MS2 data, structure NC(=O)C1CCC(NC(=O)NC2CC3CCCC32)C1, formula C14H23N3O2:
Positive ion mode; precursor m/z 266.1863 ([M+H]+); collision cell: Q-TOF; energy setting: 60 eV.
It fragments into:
abundant (over 30%):
67.0545 [C5H7+] / 69.0697 [C5H9+] / 112.0761 [C6H10NO+]
less abundant (5 to 30%):
84.0445 [C4H6NO+] / 84.0808 [C5H10N+] / 93.0688 [C7H9+] / 95.0857 [C7H11+]
low abundance (up to 5%):
77.0388 [C6H5+]
Collision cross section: 164.6
